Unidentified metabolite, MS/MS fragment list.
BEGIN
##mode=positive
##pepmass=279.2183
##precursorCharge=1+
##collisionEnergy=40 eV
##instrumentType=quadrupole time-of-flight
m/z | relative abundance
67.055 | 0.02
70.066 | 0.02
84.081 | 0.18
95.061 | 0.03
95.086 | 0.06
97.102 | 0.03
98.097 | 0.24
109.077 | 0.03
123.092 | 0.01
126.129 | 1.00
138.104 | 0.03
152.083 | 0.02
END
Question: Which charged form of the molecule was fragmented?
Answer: [M+H]+
Question: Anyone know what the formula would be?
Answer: C15H26N4O
Question: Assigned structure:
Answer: CCC1CCCCN1CC(=O)Nc1c(C)nn(C)c1C
Question: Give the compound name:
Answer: 2-(2-ethylpiperidin-1-yl)-N-(1,3,5-trimethyl-1H-pyrazol-4-yl)acetamide
